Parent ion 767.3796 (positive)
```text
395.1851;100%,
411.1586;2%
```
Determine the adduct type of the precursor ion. [2M+Na]+
Which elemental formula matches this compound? C23H24N4O
Assign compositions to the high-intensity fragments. 395.1851 C23H24N4NaO+
Instrument: Bruker timsTOF Pro 2
Collision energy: 40 eV
CCS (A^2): 270.1
